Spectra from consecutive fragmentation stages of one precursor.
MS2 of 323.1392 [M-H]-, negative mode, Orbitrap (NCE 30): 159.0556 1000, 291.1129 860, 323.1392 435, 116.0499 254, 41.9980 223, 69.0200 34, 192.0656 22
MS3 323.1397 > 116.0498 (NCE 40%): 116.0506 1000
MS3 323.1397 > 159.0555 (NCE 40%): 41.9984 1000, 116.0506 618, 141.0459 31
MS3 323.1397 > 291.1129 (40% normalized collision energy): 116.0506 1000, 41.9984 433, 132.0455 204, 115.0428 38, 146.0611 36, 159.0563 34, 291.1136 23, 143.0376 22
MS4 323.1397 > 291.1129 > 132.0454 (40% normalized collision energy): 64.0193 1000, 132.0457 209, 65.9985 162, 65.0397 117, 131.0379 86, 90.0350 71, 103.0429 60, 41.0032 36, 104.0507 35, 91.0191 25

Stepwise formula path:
C19H19N2O3- -(C11H13NO3)-> C8H6N-
C19H19N2O3- -(C10H12O2)-> C9H7N2O-
C19H19N2O3- -(CH4O)-> C18H15N2O2-
- Give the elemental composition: C19H20N2O3
- Can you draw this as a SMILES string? COc1cccc(C(CNC(=O)c2cc3ccccc3[nH]2)OC)c1
